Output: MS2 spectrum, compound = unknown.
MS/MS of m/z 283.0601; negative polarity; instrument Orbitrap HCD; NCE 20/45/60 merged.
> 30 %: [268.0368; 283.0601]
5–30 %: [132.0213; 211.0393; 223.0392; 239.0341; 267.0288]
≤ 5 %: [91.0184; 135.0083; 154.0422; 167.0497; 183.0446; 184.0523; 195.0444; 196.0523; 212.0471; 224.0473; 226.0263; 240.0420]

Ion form [M-H]-; neutral M computed as 283.0601 + 1.0073 = 284.0674.
Candidates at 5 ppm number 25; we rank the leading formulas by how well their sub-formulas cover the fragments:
C16H12O5 -3.9 ppm, 100%
C7H14FN4O5P -4.3 ppm, 99%
C14H14F2O2S -3.1 ppm, 97%
Equal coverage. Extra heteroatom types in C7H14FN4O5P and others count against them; C16H12O5 stands (-3.9 ppm, RDBE 11).
Assigned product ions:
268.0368 C15H8O5-, loss of a methyl radical (CH3)
267.0288 C15H7O5-, loss of CH4
240.0420 C14H8O4-, loss of C2H3O
239.0341 C14H7O4-, loss of C2H4O
224.0473 C14H8O3-, loss of C2H3O2
223.0392 C14H7O3-, loss of C2H4O2
132.0213 C8H4O2-, loss of C8H7O3
Bond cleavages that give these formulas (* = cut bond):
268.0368 *Oc1ccc(-c2coc3cc(O)cc(O)c3c2=O)cc1
267.0288 *Oc1ccc(-c2coc3cc(O)cc(O)c3c2=O)cc1
Structure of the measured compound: biochanin A, C16H12O5, COc1ccc(-c2coc3cc(O)cc(O)c3c2=O)cc1.
Class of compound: Isoflavonoids / O-methylated isoflavonoids
Organism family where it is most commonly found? Fabaceae
